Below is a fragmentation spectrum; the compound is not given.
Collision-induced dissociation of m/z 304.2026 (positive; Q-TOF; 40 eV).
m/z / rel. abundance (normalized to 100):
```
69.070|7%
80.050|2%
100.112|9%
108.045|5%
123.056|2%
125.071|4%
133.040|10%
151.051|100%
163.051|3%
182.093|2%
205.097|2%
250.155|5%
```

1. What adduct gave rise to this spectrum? [M+H]+
2. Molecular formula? C17H25N3O2
3. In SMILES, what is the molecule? C1CCC1CN(C)C(=O)NCc1ccnc(OCC2CC2)c1
